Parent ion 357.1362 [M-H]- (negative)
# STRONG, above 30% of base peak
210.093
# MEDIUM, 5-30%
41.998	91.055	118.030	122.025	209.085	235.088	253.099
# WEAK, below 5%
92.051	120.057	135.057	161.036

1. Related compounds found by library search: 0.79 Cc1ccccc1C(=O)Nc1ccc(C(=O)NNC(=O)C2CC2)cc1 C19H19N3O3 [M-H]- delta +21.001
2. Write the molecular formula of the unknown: C21H18N4O2
3. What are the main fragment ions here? 253.099 C15H13N2O2-; 235.088 C15H11N2O-; 210.093 C14H12NO-; 209.085 C14H11NO-; 161.036 C8H5N2O2-; 118.030 C7H4NO-; 91.055 C7H7-; 41.998 CNO-
4. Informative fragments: 41.998 = cyanate
5. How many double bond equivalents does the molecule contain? 15
6. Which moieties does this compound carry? amide, benzene ring, pyridine
7. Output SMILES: Cc1cccc(C(=O)Nc2ccc(C(=O)NN=Cc3cccnc3)cc2)c1
8. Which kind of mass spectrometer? Orbitrap ID-X
9. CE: NCE 45%
